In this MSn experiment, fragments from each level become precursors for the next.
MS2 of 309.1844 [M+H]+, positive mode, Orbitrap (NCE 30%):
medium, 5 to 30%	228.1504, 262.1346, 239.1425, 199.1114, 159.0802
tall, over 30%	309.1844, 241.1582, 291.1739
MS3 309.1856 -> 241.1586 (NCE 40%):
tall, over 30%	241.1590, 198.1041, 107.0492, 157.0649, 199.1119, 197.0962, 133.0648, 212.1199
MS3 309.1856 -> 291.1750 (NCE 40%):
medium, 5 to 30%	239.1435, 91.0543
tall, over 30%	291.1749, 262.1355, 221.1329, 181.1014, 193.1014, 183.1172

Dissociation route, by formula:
C21H25O2+ -(C4H4O)-> C17H21O+
C21H25O2+ -(H2O)-> C21H23O+
Elemental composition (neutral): C21H24O2. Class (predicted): Lipids and lipid-like molecules > Steroids and steroid derivatives > Estrane steroids. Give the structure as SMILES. C#CC1(O)CCC2C3CCC4=CC(=O)CCC4=C3C=CC21CC. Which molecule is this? Gestrinone.
